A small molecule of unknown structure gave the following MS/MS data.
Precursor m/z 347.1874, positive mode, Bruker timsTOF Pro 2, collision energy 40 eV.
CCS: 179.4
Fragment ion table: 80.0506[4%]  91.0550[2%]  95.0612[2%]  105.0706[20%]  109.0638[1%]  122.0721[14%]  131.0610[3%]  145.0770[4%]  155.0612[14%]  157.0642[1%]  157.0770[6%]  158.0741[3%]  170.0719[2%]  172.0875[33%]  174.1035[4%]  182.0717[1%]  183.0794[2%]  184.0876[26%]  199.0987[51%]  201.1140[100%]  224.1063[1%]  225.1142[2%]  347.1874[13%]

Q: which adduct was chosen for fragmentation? [M+H]+. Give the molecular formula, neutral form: C21H22N4O. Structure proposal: c1ccc(C2c3[nH]cnc3CCN2C(=O)CC(C)c2ccccc2)cn1. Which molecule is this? 3-phenyl-1-[4-(pyridin-3-yl)-3H,4H,5H,6H,7H-imidazo[4,5-c]pyridin-5-yl]butan-1-one.
